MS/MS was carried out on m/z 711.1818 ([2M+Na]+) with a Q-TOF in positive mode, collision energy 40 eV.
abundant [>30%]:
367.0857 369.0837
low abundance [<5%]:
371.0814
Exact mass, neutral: 344.0961. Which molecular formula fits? C15H21ClN2O3S.
